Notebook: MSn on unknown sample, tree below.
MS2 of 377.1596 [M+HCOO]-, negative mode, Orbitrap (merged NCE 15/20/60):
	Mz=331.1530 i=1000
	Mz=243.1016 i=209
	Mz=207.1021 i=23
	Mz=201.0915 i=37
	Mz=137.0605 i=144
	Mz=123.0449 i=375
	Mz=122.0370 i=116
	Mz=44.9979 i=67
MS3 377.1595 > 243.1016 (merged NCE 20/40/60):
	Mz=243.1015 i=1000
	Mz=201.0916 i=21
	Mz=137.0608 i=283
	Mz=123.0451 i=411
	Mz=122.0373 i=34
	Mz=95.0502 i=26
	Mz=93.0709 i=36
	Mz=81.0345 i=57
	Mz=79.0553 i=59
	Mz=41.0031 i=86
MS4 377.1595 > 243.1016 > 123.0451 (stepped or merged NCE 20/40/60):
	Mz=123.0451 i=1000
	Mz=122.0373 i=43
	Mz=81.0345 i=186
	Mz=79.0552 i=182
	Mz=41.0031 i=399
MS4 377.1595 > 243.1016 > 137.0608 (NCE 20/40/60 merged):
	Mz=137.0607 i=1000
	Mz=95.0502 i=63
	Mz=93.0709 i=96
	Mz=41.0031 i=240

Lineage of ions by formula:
C20H25O7- -(C5H10O4)-> C15H15O3- -(C8H8O)-> C7H7O2-
C20H25O7- -(C5H10O4)-> C15H15O3- -(C7H6O)-> C8H9O2-
Formula	C19H24O5
Class	Benzenoids > Benzene and substituted derivatives > Diphenylethers
Smiles	Cc1cc(O)cc(Oc2cc(C)c(CC(O)C(C)(C)O)c(O)c2)c1
